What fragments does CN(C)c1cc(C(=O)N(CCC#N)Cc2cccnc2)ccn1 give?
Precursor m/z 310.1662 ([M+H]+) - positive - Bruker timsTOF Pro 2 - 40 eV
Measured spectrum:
mz,intensity,formula
92.050,81,C6H6N+
94.065,71,C6H8N+
107.061,11,C6H7N2+
121.076,97,C7H9N2+
122.084,100,C7H10N2+
136.064,11,
149.072,64,C8H9N2O+
178.098,100,C9H12N3O+
189.091,30,C10H11N3O+
217.109,23,C11H13N4O+
257.140,21,C14H17N4O+
310.166,27,C17H20N5O+
CCS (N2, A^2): 173.2
